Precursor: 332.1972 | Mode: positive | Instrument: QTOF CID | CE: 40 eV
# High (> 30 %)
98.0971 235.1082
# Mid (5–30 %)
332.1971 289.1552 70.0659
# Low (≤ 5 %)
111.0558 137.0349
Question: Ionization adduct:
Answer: [M+H]+
Question: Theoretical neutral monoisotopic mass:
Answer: 331.1896
Question: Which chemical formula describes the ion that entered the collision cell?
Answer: C18H26N3O3+
Question: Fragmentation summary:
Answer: 289.1552 C16H21N2O3+; 235.1082 C12H15N2O3+; 111.0558 C5H7N2O+; 98.0971 C6H12N+; 70.0659 C4H8N+
Question: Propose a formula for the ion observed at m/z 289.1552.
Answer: C16H21N2O3+
Question: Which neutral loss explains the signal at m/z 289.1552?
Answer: C2H5N
Question: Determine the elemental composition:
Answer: C18H25N3O3
Question: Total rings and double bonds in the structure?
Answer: 8
Question: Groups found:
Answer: amide, tertiary amine, pyridine, piperidine
Question: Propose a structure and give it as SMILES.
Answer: c1nc(OC2CCN(C)CC2)ccc1NC(=O)C1CC2CCC1O2
